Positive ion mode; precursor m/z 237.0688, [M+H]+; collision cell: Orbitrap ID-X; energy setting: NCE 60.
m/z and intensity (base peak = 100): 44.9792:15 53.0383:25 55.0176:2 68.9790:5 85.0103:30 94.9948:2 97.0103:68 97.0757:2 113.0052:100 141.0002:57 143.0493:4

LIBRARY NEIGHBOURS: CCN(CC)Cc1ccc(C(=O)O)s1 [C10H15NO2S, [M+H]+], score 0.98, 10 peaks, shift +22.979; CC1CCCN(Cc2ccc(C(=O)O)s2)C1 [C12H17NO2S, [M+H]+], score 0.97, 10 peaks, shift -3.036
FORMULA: C11H12N2O2S
FRAGMENTS: 141.0002 C6H5O2S+, 113.0052 C5H5OS+, 97.0103 C5H5S+, 85.0103 C4H5S+
RDBE: 7
SMILES: C(=O)(O)c1ccc(Cn2nc(C)cc2C)s1
